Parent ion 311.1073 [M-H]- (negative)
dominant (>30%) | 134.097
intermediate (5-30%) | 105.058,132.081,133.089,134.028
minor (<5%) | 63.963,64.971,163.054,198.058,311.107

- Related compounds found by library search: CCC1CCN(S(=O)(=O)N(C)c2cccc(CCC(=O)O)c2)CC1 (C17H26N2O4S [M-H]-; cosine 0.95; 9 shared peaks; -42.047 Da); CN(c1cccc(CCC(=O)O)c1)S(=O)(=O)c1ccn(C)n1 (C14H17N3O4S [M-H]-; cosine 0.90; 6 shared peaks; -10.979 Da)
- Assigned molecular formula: C14H20N2O4S
- Which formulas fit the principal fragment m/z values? 134.097 C9H12N-, 134.028 C4H8NO2S-, 132.081 C9H10N-
- Write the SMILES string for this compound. CN(c1cccc(CCC(=O)O)c1)S(=O)(=O)N1CCCC1
- MS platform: Bruker timsTOF Pro 2
- Which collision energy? 40 eV
- CCS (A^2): 166.1
